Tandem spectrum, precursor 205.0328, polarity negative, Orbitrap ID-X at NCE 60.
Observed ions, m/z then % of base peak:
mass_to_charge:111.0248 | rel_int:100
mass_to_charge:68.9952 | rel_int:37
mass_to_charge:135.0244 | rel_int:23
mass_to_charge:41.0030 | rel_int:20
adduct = [M-H]-
neutral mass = 206.0402
precursor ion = C11H9O2S-
fragments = 41.0030 C2HO-
formula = C11H10O2S
rdbe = 7
groups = carboxylic acid; benzene ring; thiophene
smiles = Cc1ccc2scc(CC(=O)O)c2c1
